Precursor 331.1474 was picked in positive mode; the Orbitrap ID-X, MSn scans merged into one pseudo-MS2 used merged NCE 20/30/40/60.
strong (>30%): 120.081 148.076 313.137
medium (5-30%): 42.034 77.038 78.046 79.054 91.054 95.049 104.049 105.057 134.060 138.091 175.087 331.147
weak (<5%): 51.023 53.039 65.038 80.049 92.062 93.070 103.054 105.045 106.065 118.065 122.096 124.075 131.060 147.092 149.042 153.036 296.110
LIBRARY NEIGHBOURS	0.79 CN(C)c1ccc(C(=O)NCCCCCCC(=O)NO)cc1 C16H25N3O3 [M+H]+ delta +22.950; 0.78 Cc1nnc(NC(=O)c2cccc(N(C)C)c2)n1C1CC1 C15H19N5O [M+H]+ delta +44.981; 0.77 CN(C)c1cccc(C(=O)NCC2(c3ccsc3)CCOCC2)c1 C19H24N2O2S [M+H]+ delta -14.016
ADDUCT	[M+H]+
CANDIDATE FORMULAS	C18H22N2O2S (-0.2 ppm), C17H24ClFO3 (+1.0 ppm), C18H19F5 (-1.7 ppm), C13H25F2O5P (-1.9 ppm), C15H23FN2O3S (-3.7 ppm); 28 CHNOPSFCl formulas within 5 ppm
FORMULA	C18H22N2O2S
FRAGMENTS	313.137 C18H21N2OS+, 148.076 C9H10NO+, 120.081 C8H10N+, 77.038 C6H5+, 42.034 C2H4N+
NEUTRAL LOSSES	H2O (water) to 313.137
DIAGNOSTIC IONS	77.038 = phenyl
SMILES	CN(C)c1cccc(C(=O)NCC2(O)CCCc3sccc32)c1
